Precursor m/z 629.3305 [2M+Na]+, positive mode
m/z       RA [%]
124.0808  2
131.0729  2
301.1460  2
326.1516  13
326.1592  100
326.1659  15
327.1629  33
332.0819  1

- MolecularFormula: C15H21N5O2
- Which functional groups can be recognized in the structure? methoxy; morpholine; pyrazole
- Structure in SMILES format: COCC1CN(c2ccc(-n3nc(C)cc3C)nn2)CCO1
- MS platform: Bruker timsTOF Pro 2
- Energy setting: 40 eV
- Collision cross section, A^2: 245.6
